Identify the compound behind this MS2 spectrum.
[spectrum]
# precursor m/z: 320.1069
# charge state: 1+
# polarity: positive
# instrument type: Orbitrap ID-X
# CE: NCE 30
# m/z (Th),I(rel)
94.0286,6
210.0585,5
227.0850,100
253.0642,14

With [M+H]+ as the ion type, we get M = 320.1069 - 1.0073 = 319.0996.
For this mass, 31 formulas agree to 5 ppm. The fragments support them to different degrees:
C13H11F2N7O +1.0 ppm, 100%
C15H15ClFN5 -1.2 ppm, 100%
C15H17N3O3S +1.8 ppm, 100%
C15H17N3O3S and C13H11F2N7O explain the fragments about equally well. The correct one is C15H17N3O3S (+1.8 ppm, RDBE 9).
Major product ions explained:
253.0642 C11H13N2O3S+, loss of C4H5N
227.0850 C10H15N2O2S+, loss of C5H3NO
210.0585 C10H12NO2S+, loss of C5H6N2O
94.0286 C5H4NO+, loss of C10H14N2O2S
In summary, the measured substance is C(=O)(O)c1sc(C2CCN(C(=O)c3ccc[nH]3)CC2)nc1C, of composition C15H17N3O3S.
